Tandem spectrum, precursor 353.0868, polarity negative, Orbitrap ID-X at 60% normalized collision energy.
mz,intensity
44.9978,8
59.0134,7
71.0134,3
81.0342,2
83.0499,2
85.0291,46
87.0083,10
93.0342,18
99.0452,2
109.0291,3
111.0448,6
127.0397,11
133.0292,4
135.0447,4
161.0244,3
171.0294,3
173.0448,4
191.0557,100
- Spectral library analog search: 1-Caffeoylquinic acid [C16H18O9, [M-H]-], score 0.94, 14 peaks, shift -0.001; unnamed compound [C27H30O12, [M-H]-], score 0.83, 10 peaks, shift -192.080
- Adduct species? [M-H]-
- Formula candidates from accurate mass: C22H20Cl2 (-0.4 ppm), C11H23N4O3PS2 (-2.4 ppm), C16H18O9 (-2.8 ppm), C14H17F3O7 (+4.1 ppm), C12H19F5O4S (+4.7 ppm); 59 CHNOPSFCl formulas within 5 ppm
- MolecularFormula: C16H18O9
- Interpreted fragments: 191.0557 C7H11O6-, 93.0342 C6H5O-, 85.0291 C4H5O2-
- What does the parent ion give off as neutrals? C9H6O3 (a caffeoyl unit) to 191.0557
- Do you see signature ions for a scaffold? 191.0557 = quinate; 59.0134 = acetate or sugar cross-ring ion
- Identify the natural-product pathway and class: Shikimates and Phenylpropanoids > Phenylpropanoids (C6-C3) > Cinnamic acids and derivatives
- Annotated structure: O=C(C=Cc1ccc(O)c(O)c1)OC1CC(O)(C(=O)O)CC(O)C1O
- Isolated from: Malus pumila, Malus domestica and others
